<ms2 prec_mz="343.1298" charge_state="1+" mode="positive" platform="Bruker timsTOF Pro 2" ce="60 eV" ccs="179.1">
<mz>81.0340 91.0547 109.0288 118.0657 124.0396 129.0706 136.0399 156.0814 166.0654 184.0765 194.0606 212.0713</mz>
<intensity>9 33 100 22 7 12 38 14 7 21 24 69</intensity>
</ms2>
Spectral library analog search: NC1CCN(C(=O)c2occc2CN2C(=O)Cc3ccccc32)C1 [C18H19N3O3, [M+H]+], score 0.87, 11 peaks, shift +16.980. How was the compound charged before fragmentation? [M+H]+. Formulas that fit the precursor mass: C18H18N2O5 (+2.8 ppm), C9H23N6O4PS (-4.1 ppm), C10H22N4O7S (+4.7 ppm); 74 CHNOPSFCl formulas within 10 ppm. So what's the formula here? C18H18N2O5. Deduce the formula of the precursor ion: C18H19N2O5+. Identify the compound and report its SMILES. COC(=O)CCNC(=O)c1occc1CN1C(=O)Cc2ccccc21.
